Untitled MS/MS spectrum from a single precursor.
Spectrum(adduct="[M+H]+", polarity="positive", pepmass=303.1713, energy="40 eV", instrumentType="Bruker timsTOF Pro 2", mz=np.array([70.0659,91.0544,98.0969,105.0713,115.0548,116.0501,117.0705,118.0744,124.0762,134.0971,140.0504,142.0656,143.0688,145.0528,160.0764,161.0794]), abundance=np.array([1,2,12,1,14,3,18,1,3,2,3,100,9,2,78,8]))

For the [M+H]+ case the neutral comes to 303.1713 - 1.0073 = 302.1640 Da.
Considering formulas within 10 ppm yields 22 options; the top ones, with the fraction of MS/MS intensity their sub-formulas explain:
C8H24FN6O3P +2.9 ppm, 89%
C17H22N2O3 +3.2 ppm, 92%
C15H19FN6 -5.0 ppm, 60%
The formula C17H22N2O3 best accounts for the observed fragments, at +3.2 ppm and RDBE 8.
Breaking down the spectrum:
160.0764 C10H10NO+, loss of C7H13NO2
142.0656 C10H8N+, loss of C7H15NO3
140.0504 C10H6N+, loss of C7H17NO3
117.0705 C9H9+, loss of C8H14N2O3
115.0548 C9H7+, loss of C8H16N2O3
98.0969 C6H12N+, loss of C11H11NO3
Output: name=3-methyl-1-(1,2,3,4-tetrahydroisoquinoline-2-carbonyl)piperidine-3-carboxylic acid; formula=C17H22N2O3; smiles=CC1(C(=O)O)CCCN(C(=O)N2CCc3ccccc3C2)C1
